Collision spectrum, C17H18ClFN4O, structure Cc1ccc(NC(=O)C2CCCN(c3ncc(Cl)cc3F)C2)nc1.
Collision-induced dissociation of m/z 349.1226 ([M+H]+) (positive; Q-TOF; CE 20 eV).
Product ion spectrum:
109.077  11
213.060  21 [C10H11ClFN2+]
241.055  100 [C11H11ClFN2O+]
331.113  4 [C17H17ClFN4+]
349.123  76 [C17H19ClFN4O+]
